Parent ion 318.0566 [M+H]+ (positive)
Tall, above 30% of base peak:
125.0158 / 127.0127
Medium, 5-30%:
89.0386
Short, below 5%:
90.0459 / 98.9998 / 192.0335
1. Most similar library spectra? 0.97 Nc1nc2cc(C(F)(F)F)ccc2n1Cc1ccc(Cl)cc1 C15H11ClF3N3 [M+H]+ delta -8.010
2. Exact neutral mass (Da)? 317.0489
3. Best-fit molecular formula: C13H16ClNO4S
4. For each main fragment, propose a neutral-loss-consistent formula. 125.0158 C7H6Cl+, 90.0459 C7H6+, 89.0386 C7H5+
5. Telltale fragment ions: 125.0158 = chlorobenzyl
6. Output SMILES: O=C(CN1CCS(=O)(=O)CC1)OCc1ccccc1Cl
7. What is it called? (2-chlorophenyl)methyl 2-(1,1-dioxo-1lambda6-thiomorpholin-4-yl)acetate
8. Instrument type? Bruker timsTOF Pro 2
9. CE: stepped 20/40/60 eV
10. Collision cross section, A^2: 173.7
